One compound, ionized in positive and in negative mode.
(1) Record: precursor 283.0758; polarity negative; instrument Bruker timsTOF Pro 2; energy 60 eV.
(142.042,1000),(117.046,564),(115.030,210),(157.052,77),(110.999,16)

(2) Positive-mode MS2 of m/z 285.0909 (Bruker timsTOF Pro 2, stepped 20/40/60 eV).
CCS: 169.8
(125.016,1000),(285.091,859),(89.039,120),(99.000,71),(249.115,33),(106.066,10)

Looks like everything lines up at 284.0831 from 283.0758 as [M-H]-; 284.0836 from 285.0909 as [M+H]+ neutral.
Composition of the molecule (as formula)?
C15H13ClN4
Which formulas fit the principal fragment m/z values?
from the [M+H]+ precursor, 249.115 C15H13N4+; 125.016 C7H6Cl+; 89.039 C7H5+
Predicted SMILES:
Nc1nc(NCc2ccc(Cl)cc2)c2ccccc2n1
Structure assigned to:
N4-[(4-chlorophenyl)methyl]quinazoline-2,4-diamine
